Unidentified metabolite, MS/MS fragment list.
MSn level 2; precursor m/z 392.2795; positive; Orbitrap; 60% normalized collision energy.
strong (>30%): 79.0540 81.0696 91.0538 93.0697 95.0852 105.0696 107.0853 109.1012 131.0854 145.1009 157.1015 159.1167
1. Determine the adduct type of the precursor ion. [M+NH4]+
2. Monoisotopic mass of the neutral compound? 374.2457
3. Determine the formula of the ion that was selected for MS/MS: C23H38NO4+
4. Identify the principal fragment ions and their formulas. 105.0696 C8H9+, 93.0697 C7H9+, 79.0540 C6H7+
5. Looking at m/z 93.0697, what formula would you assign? C7H9+
6. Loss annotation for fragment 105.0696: C15H29NO4
7. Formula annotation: C23H34O4
8. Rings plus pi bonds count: 7
9. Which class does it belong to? Lipids and lipid-like molecules > Steroids and steroid derivatives > Steroid lactones
10. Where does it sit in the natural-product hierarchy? Terpenoids / Steroids / Cardenolides
11. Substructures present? lactone, alcohol, steroid-type tetracycle
12. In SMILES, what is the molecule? C1CC2C(CCC3CC(O)CCC32C)C2(O)CCC(C3=CC(=O)OC3)C12C
13. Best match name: Uzarigenin
